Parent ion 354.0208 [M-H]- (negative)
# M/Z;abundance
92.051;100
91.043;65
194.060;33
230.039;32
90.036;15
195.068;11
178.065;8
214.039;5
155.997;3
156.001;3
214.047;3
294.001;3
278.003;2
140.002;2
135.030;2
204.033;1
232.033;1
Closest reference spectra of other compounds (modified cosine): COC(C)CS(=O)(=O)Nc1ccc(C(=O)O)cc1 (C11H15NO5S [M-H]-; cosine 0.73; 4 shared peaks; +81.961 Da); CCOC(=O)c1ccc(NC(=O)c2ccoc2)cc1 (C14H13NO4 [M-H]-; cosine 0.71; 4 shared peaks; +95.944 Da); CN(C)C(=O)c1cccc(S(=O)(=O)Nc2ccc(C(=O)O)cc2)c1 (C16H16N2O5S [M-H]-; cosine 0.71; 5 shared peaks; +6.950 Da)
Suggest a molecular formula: C15H14ClNO5S
For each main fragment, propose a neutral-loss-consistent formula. 92.051 C6H6N-; 91.043 C6H5N-; 90.036 C6H4N-
Best-matching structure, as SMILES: COc1cc(C)c(Cl)cc1S(=O)(=O)Nc1ccccc1C(=O)O
MS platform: Bruker timsTOF Pro 2
Which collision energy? 60 eV
Collision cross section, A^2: 173.4
